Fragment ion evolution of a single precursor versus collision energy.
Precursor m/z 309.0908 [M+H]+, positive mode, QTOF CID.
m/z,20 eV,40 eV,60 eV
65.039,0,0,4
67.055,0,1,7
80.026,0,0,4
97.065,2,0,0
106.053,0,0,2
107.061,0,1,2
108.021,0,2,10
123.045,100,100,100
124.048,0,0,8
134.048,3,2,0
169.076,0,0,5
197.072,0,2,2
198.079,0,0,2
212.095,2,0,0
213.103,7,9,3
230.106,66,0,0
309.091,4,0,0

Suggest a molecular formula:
C14H16N2O4S
Any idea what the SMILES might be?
CCc1ccc(C(=O)Nc2ccccc2NS(C)(=O)=O)o1
